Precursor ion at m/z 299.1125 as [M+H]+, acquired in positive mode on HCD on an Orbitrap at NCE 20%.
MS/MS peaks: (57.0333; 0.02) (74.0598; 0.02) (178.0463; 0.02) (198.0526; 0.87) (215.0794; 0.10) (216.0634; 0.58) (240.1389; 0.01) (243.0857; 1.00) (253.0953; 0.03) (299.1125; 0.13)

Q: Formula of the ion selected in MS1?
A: C13H14F3N4O+
Q: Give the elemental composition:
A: C13H13F3N4O
Q: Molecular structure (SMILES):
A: CCC(=O)NCc1cn(-c2cccc(C(F)(F)F)c2)nn1
